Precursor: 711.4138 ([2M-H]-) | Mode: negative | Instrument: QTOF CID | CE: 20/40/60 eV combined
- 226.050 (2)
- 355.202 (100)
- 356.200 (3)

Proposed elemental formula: C21H28N2O3. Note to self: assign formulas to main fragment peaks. 355.202 C21H27N2O3-. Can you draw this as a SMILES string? CCC(CC)CN(CC)C(=O)c1cc(-c2ccc(O)cc2)c(C)[nH]c1=O. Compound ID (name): N-ethyl-N-(2-ethylbutyl)-5-(4-hydroxyphenyl)-6-methyl-2-oxo-1,2-dihydropyridine-3-carboxamide.
